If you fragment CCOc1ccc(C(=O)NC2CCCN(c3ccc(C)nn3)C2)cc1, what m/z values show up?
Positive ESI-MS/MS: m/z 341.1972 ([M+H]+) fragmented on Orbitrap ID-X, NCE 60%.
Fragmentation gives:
65.0383 | 3; 111.0437 | 5; 121.0281 | 100; 122.0710 | 6; 148.0866 | 4;
149.0594 | 23; 176.1180 | 6
